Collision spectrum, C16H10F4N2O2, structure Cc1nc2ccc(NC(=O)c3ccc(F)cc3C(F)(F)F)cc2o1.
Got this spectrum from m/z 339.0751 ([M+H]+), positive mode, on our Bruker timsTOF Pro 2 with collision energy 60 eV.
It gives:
77.039 [15] = C6H5+;
78.035 [6];
79.042 [6];
80.050 [11];
81.034 [9];
83.030 [6];
91.018 [4];
93.057 [4];
104.013 [5];
104.050 [9];
105.045 [11] = C6H5N2+;
106.053 [22] = C6H6N2+;
107.061 [6] = C6H7N2+;
119.061 [15] = C7H7N2+;
120.068 [13] = C7H8N2+;
132.045 [87] = C8H6NO+;
148.064 [32];
163.017 [100] = C7H3F4+;
191.012 [49];
202.047 [9]
Ion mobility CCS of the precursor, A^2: 173.9
